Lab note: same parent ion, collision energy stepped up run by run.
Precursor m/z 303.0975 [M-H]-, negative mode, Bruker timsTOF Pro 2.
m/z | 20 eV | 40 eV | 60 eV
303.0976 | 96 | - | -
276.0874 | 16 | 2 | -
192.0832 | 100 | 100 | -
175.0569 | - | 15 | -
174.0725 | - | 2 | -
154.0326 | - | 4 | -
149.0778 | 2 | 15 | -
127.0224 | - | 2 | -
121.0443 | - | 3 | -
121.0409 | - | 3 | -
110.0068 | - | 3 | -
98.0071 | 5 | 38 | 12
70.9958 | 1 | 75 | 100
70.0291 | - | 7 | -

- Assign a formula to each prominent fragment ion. 276.0874 C15H15FNOS-, 192.0832 C11H11FNO-, 175.0569 C11H8FO-, 149.0778 C10H10F-, 98.0071 C4H4NS-
- Anyone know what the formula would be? C16H17FN2OS
- Resolved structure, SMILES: Cc1ncsc1CNC(=O)C1CC(c2ccc(F)cc2)C1
